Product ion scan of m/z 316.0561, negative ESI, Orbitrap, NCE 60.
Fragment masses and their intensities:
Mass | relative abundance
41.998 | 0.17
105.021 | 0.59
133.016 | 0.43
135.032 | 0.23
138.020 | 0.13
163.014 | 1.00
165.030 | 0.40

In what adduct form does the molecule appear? [M-H]-. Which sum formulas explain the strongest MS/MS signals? 165.030 C7H5N2O3-, 163.014 C7H3N2O3-, 135.032 C7H5NO2-, 133.016 C7H3NO2-, 105.021 C6H3NO-. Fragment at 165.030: C7H5N2O3-. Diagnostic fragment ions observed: 41.998 = cyanate. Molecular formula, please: C14H11N3O6. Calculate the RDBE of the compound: 11. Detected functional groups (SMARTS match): amide; phenol; nitro; benzene ring. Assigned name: Neuraminidase-IN-1. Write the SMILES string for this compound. O=C(NN=Cc1ccc(O)c([N+](=O)[O-])c1)c1cc(O)cc(O)c1.
